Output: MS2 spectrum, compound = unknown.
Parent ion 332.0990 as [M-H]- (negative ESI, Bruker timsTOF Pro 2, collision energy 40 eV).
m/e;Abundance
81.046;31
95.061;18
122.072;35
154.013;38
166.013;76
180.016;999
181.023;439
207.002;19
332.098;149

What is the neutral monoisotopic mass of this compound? 333.1060. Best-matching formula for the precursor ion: C15H15FN5OS-. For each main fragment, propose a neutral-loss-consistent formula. 181.023 C8H6FN2S-, 180.016 C8H5FN2S-, 166.013 C8H5FNS-, 154.013 C7H5FNS-, 122.072 C6H8N3-. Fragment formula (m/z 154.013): C7H5FNS-. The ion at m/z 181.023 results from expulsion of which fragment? C7H9N3O. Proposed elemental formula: C15H16FN5OS. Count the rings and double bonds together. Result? 10. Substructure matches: urea; benzene ring; pyrazole; thiazole; aryl fluoride. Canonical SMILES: Cc1cc2sc(NC(=O)N(C)Cc3cnn(C)c3)nc2cc1F.
